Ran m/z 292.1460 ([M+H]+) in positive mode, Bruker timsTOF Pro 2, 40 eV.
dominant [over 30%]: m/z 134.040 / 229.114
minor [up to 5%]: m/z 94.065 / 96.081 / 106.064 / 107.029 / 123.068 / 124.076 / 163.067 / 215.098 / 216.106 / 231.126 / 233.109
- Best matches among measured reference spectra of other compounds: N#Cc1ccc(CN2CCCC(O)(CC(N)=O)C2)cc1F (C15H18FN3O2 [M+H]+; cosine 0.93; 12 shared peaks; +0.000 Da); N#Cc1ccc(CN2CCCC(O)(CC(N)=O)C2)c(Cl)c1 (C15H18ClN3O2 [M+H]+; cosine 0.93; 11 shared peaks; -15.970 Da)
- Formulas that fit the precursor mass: C8H18FN9S (-0.9 ppm), C17H22ClNO (-0.9 ppm), C15H18FN3O2 (+1.4 ppm), C12H19F2N3O3 (-2.5 ppm), C8H15F2N9O (+6.7 ppm); 18 CHNOPSFCl formulas within 10 ppm
- Formula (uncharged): C15H18FN3O2
- Major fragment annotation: 229.114 C14H14FN2+, 163.067 C9H8FN2+, 134.040 C8H5FN+, 107.029 C7H4F+, 96.081 C6H10N+
- Assigned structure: c1(CN2CCCC(O)(CC(N)=O)C2)ccc(C#N)cc1F
- Structure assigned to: 2-{1-[(4-cyano-2-fluorophenyl)methyl]-3-hydroxypiperidin-3-yl}acetamide
